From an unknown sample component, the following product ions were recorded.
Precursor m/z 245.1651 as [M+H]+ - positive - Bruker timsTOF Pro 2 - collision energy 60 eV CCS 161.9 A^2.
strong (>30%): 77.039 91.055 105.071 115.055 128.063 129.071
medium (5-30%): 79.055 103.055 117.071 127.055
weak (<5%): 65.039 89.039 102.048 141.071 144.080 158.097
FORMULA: C15H20N2O
SMILES: Cc1ccccc1C1CC(NC2(C(N)=O)CC2)C1
NAME: 1-{[3-(2-methylphenyl)cyclobutyl]amino}cyclopropane-1-carboxamide
